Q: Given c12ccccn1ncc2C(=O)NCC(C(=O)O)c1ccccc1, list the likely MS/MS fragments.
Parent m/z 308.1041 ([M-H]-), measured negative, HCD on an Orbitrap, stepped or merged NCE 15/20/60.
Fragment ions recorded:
<mass>41.9981 117.0453 160.0511</mass>
<rel>269 108 1000</rel>
